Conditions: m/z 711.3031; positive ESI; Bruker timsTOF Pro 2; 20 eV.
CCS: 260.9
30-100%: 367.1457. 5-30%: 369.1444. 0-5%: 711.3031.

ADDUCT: [2M+Na]+
NEUTRAL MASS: 344.1558
FORMULA: C19H24N2O2S
RDBE: 9
